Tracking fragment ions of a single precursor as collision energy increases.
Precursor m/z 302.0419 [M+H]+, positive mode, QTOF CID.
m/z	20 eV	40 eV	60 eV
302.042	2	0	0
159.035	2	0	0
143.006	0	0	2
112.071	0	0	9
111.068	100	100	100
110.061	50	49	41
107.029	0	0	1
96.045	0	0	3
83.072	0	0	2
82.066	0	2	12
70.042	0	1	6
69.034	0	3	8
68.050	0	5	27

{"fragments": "111.068 C6H9NO+, 110.061 C6H8NO+, 82.066 C5H8N+, 68.050 C4H6N+", "formula": "C13H13ClFNO2S", "smiles": "Cc1nc(CS(=O)Cc2c(F)cccc2Cl)oc1C"}
